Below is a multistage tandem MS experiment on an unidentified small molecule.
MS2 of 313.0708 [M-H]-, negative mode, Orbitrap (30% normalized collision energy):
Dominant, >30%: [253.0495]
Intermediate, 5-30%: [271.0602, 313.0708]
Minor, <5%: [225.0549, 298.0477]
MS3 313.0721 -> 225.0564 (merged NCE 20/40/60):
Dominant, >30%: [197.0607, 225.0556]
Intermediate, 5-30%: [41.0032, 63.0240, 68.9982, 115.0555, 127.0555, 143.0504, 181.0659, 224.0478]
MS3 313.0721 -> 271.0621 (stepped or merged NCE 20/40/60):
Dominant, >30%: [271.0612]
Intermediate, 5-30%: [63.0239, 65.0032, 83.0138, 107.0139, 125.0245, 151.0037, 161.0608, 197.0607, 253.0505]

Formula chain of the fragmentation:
C17H13O6- -(C3H4O3)-> C14H9O3-
C17H13O6- -(C2H2O)-> C15H11O5-
formula: C17H14O6
np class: Shikimates and Phenylpropanoids / Flavonoids
smiles: CC(=O)OC1C(=O)c2c(O)cc(O)cc2OC1c1ccccc1
